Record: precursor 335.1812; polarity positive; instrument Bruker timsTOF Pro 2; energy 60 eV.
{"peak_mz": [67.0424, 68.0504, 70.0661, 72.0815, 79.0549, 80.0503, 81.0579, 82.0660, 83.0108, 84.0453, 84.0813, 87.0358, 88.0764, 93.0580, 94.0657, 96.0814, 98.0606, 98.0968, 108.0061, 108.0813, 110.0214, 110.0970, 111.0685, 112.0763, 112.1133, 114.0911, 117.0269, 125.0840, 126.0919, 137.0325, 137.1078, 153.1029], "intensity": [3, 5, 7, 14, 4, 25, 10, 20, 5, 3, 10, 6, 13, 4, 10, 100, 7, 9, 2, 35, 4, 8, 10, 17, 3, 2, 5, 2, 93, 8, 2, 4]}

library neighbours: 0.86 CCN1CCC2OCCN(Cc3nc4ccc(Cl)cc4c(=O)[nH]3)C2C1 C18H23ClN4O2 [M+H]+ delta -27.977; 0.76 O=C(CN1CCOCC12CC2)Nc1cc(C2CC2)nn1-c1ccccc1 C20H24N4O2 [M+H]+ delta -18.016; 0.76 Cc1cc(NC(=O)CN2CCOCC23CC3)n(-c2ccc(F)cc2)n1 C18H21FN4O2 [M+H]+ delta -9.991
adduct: [M+H]+
neutral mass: 334.1729
candidate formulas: C17H31ClO2S (+1.8 ppm), C13H21F3N6O (+3.1 ppm), C10H25F3N6OS (-7.0 ppm), C12H23FN6O4 (-7.7 ppm), C20H27FOS (-8.2 ppm); 36 CHNOPSFCl formulas within 10 ppm
formula: C13H21F3N6O
diagnostic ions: 84.0813 = tetrahydropyridinium (piperidine type)
smiles: CCN1CCC2OCCN(Cc3nnnn3CC(F)(F)F)C2C1
